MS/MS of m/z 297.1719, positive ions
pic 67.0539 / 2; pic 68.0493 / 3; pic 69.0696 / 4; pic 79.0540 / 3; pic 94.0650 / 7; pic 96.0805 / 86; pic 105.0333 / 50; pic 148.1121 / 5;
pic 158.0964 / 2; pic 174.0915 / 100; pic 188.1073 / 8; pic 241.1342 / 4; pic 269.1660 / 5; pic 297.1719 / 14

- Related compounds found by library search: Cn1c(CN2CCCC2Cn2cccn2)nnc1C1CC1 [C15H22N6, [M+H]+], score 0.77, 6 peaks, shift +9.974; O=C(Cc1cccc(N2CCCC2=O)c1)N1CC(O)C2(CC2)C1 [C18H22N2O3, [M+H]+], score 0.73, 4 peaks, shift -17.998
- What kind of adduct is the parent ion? [M+H]+
- Exact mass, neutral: 296.1637
- What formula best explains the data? C17H20N4O
- Can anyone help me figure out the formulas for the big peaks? 188.1073 C12H14NO+, 174.0915 C11H12NO+, 105.0333 C7H5O+, 96.0805 C6H10N+, 94.0650 C6H8N+
- Substructure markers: 105.0333 = benzoyl
- Canonical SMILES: O=C(c1ccccc1)N1CCC(Cn2cc(C3CC3)nn2)C1
- Which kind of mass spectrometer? Orbitrap ID-X
- Which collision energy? NCE 20%
